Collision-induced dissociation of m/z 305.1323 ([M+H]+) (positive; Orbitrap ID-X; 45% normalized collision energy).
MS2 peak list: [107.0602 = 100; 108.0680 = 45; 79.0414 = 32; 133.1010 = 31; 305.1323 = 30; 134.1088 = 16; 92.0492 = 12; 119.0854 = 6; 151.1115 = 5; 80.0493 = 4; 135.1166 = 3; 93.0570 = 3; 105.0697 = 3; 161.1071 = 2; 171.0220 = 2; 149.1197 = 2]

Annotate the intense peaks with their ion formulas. 134.1088 C10H14+; 133.1010 C10H13+; 108.0680 C6H8N2+; 107.0602 C6H7N2+; 79.0414 C5H5N+. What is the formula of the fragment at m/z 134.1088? C10H14+. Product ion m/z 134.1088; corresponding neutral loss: C6H7N2O2S. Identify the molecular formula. C16H20N2O2S. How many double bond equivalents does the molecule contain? 8. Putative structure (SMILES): Cc1cc(S(=O)(=O)NCc2cccnc2)c(C)c(C)c1C.
